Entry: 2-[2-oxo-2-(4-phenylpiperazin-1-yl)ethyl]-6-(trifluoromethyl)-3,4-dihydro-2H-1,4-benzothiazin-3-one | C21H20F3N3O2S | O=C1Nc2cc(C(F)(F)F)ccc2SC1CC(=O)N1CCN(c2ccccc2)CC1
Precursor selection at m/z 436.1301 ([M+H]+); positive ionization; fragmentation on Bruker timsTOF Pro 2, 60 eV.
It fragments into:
118.066(3%) "C8H8N+"
120.081(22%) "C8H10N+"
163.123(11%) "C10H15N2+"
184.004(2%)
204.010(100%) "C8H5F3NS+"
206.006(5%)
218.025(8%) "C9H7F3NS+"
228.009(7%) "C10H5F3NS+"
232.004(48%) "C9H5F3NOS+"
234.002(3%) "C11H5FNO2S+"
246.020(2%) "C10H7F3NOS+"
256.004(15%) "C11H5F3NOS+"
Ion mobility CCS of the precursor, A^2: 199.2
